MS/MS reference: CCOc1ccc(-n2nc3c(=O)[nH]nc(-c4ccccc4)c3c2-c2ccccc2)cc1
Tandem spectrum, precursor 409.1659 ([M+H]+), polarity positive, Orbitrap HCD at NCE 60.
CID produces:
strong (>30%): 95.0489 [C6H7O+] 157.0394 196.0754 224.1069 308.1180 336.1129 351.1230 [C22H15N4O+] 381.1340 [C23H17N4O2+]
